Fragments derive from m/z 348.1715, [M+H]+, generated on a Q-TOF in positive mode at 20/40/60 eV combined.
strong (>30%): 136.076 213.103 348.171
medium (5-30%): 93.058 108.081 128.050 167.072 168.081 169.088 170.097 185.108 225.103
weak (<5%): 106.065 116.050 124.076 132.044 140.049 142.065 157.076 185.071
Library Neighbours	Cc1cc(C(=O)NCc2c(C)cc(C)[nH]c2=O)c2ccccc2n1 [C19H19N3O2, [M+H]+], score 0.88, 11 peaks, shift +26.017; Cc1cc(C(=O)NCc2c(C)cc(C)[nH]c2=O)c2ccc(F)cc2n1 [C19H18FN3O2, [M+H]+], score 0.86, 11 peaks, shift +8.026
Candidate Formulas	C16H24F3N3S (-0.2 ppm), C10H24ClF2N7O2 (-1.7 ppm), C19H26NO3P (-2.3 ppm), C21H21N3O2 (+2.4 ppm); 52 CHNOPSFCl formulas within 10 ppm
Formula	C21H21N3O2
Fragments	213.103 C13H13N2O+; 136.076 C8H10NO+; 108.081 C7H10N+
Smiles	Cc1cc(C)c(CNC(=O)c2cc(C3CC3)nc3ccccc23)c(=O)[nH]1
